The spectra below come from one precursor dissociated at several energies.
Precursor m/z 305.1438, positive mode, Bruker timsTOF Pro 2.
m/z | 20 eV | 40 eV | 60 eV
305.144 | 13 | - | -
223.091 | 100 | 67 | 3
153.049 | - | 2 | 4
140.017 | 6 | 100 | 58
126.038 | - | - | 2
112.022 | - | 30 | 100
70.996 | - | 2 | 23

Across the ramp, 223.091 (C11H15N2OS+) is the base peak at the low end and 112.022 (C5H6NS+) at the high end.
Q: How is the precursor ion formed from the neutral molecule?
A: [M+H]+
Q: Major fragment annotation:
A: 223.091 C11H15N2OS+; 140.017 C6H6NOS+; 112.022 C5H6NS+
Q: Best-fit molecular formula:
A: C15H20N4OS
Q: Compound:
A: 2,4-dimethyl-5-{2-[(4-methyl-1H-pyrazol-1-yl)methyl]pyrrolidine-1-carbonyl}-1,3-thiazole
Q: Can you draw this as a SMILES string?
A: Cc1cnn(CC2CCCN2C(=O)c2sc(C)nc2C)c1
